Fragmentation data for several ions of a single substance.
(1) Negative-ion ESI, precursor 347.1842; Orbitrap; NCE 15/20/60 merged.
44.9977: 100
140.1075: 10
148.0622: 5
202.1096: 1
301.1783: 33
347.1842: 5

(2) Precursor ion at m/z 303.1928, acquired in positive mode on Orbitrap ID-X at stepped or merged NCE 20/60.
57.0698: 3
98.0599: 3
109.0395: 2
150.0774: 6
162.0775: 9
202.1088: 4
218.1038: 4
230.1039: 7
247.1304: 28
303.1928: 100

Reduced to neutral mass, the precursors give 302.1860 from 347.1842 as [M+HCOO]-, 302.1855 from 303.1928 as [M+H]+.
{"formula": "C15H22N6O", "fragments": "from the [M+H]+ precursor, 247.1304 C11H15N6O+; 230.1039 C11H12N5O+; 202.1088 C10H12N5+; 162.0775 C7H8N5+; 150.0774 C6H8N5+", "smiles": "Cc1cc(N2CCC(C(=O)NC(C)(C)C)C2)n2ncnc2n1"}
